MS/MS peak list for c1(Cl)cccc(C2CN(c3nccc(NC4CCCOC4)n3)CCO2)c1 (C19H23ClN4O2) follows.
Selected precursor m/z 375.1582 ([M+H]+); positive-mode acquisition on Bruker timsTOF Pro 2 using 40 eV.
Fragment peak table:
375.159;1.000 | 221.141;0.609 | 137.083;0.475 | 291.102;0.277 | 273.091;0.102 | 331.132;0.088 | 304.121;0.084 | 219.125;0.082 | 247.075;0.076 | 357.150;0.064 | 330.125;0.046 | 329.117;0.038 | 85.065;0.035 | 220.064;0.033 | 149.083;0.026 | 203.130;0.025
